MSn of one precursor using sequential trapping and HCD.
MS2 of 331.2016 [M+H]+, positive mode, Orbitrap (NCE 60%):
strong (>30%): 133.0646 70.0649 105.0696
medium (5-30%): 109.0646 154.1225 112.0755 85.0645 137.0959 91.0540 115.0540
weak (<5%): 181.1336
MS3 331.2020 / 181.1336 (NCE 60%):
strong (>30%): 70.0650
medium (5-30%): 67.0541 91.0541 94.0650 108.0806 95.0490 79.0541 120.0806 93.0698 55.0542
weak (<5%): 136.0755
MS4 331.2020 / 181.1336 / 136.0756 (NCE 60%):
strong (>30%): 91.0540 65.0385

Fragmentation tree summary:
C19H27N2O3+, minus C9H10O2 gives C10H17N2O+, minus C2H7N gives C8H10NO+
Formula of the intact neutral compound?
C19H26N2O3
Which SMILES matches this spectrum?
CC1(C)C2OCCCC2C1(N)C(=O)NC1c2ccccc2CC1O
